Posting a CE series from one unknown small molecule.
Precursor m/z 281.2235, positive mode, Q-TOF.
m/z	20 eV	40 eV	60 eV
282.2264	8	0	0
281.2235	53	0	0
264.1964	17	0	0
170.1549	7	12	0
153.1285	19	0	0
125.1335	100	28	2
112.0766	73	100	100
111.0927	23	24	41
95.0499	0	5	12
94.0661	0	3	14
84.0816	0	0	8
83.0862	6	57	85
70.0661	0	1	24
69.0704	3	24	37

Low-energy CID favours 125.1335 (C9H17+), whereas high-energy CID favours 112.0766 (C6H10NO+).
- Adduct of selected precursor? [M+H]+
- Annotate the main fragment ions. 264.1964 C16H26NO2+; 170.1549 C10H20NO+; 153.1285 C10H17O+; 125.1335 C9H17+; 112.0766 C6H10NO+; 111.0927 C6H11N2+; 95.0499 C6H7O+; 94.0661 C6H8N+
- Suggest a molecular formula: C16H28N2O2
- In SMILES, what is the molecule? CC1CC(C(=O)NCC2(CC(N)=O)CC2)CC(C)(C)C1
